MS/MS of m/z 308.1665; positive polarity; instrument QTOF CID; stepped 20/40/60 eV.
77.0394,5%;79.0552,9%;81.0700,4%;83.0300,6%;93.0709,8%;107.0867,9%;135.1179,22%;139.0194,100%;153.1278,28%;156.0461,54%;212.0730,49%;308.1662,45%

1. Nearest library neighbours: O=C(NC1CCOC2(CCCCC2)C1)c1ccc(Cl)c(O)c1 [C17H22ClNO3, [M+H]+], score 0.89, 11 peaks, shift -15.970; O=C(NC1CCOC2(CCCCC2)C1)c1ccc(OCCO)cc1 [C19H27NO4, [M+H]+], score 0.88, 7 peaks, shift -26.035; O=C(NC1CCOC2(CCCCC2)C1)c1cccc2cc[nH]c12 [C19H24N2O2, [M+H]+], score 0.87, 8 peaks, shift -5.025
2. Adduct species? [M+H]+
3. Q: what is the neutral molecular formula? C17H22FNO3
4. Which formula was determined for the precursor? C17H23FNO3+
5. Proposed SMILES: O=C(NC1CCOC2(CCCCC2)C1)c1ccc(O)cc1F
